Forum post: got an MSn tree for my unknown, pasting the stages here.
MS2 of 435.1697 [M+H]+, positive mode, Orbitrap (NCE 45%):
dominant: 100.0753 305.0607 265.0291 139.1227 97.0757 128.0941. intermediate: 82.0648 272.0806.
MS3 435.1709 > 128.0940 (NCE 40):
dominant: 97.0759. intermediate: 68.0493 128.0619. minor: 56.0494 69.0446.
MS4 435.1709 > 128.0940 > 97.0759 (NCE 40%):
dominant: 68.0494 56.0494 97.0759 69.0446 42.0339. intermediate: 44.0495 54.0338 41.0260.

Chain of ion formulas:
C23H26F3N2OS+ -(C17H14F3S)-> C6H12N2O+ -(CH3O)-> C5H9N2+
Best-fit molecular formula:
C23H25F3N2OS
What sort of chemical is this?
Organoheterocyclic compounds > Benzothiopyrans > 1-benzothiopyrans
Candidate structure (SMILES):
C(CCN1CCN(CCO)CC1)=C1c2ccccc2Sc2ccc(C(F)(F)F)cc21
Putative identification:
Flupenthixol
